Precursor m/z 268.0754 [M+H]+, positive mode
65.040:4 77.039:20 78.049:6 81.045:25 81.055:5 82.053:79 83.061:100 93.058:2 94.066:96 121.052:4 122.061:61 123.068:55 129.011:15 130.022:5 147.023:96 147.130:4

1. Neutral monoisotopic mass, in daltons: 267.0678
2. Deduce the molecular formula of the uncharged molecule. C11H13N3O3S
3. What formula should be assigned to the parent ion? C11H14N3O3S+
4. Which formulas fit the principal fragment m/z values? 147.023 C4H7N2O2S+, 94.066 C6H8N+, 83.061 C4H7N2+
5. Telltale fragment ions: 77.039 = phenyl
6. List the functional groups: phenol; aniline nitrogen; sulfonamide; benzene ring; pyrazole
7. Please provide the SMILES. Cc1cccc(NS(=O)(=O)c2cnn(C)c2)c1O
8. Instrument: Bruker timsTOF Pro 2
9. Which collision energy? 40 eV
10. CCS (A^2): 160.7
